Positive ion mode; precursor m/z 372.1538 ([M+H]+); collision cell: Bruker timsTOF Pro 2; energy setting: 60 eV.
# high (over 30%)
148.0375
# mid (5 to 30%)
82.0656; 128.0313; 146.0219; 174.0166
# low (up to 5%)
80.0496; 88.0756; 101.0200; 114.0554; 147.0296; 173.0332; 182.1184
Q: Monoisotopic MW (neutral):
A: 371.1457
Q: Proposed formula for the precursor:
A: C17H21F3N3O3+
Q: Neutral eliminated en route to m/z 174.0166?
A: C10H18N2O2
Q: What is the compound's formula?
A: C17H20F3N3O3
Q: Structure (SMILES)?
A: O=C(c1ccncc1C(F)(F)F)N1CCC(C(=O)N2CCOCC2)CC1
